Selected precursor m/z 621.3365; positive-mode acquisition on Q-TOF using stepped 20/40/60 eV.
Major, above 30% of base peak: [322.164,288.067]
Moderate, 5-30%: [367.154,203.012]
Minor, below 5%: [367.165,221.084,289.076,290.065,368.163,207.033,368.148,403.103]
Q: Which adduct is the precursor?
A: [2M+Na]+
Q: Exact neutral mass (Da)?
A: 299.1733
Q: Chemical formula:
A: C15H25NO5
Q: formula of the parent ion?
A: C30H50N2NaO10+
Q: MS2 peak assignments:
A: 322.164 C15H25NNaO5+
Q: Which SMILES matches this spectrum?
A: CCC(OC1CCCCC1)C(=O)N1CCOC(C(=O)O)C1
